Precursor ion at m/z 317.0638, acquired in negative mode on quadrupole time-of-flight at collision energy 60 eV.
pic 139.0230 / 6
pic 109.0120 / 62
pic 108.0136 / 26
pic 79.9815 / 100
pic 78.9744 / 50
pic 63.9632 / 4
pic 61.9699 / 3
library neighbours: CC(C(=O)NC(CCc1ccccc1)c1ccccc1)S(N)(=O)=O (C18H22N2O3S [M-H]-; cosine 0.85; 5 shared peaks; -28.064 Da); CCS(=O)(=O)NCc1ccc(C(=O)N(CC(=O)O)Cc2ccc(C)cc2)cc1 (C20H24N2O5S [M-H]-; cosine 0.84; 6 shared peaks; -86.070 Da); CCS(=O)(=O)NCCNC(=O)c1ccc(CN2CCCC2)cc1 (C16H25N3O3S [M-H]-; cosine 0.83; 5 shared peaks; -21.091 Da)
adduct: [M-H]-
candidate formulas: C12H18N2O4S2 (+0.9 ppm), C14H19ClO4S (+5.7 ppm), C10H9F3N6O3 (+7.1 ppm), C15H20ClFS2 (+10.0 ppm); 82 CHNOPSFCl formulas within 10 ppm
formula: C12H18N2O4S2
fragments: 139.0230 C7H7OS-; 109.0120 C6H5S-; 108.0136 C2H6NO2S-; 79.9815 H2NO2S-; 78.9744 HNO2S-
groups: amide, sulfonamide, thiophene
name: N-(2-ethanesulfonamidoethyl)-4H,6H,7H-thieno[3,2-c]pyran-2-carboxamide
smiles: CCS(=O)(=O)NCCNC(=O)c1cc2c(s1)CCOC2
